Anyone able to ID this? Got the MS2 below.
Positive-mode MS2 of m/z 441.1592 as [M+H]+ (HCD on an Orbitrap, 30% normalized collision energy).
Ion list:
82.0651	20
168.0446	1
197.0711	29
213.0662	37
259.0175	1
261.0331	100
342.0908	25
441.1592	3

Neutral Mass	440.1518
Precursor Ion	C22H25N4O4S+
Fragments	342.0908 C17H16N3O3S+; 261.0331 C12H9N2O3S+; 197.0711 C12H9N2O+; 82.0651 C5H8N+
Formula	C22H24N4O4S
Rdbe	13
Groups	lactam; sulfonamide; benzene ring; pyridine; piperidine
Smiles	O=C1CCCCN1C1CCN(S(=O)(=O)c2cnc3onc(-c4ccccc4)c3c2)CC1
